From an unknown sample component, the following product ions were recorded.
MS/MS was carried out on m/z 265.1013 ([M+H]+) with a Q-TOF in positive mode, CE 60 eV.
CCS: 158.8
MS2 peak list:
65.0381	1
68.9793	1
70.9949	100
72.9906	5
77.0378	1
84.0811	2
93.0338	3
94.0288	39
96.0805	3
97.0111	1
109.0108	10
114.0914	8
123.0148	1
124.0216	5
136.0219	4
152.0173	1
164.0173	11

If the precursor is [M+H]+, then M = 265.1013 - 1.0073 = 264.0940 Da.
With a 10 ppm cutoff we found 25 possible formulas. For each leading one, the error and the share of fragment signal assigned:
C10H17FN2O3S -1.4 ppm, 95%
C13H16N2O2S +2.9 ppm, 95%
C11H21O3PS -3.3 ppm, 59%
C8H17ClN6S +6.2 ppm, 90%
C10H20N2O2S2 -9.8 ppm, 59%
Candidate C13H16N2O2S preferred (+2.9 ppm, RDBE 7); candidates such as C10H17FN2O3S achieve the same coverage only with more heteroatom kinds.
With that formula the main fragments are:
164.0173 C8H6NOS+, loss of C5H11NO
136.0219 C7H6NS+, loss of C6H11NO2
124.0216 C6H6NS+, loss of C7H11NO2
114.0914 C6H12NO+, loss of C7H5NOS
Formula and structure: C13H16N2O2S; c1ccc(-c2nc(CN3CCCC(O)C3)cs2)o1
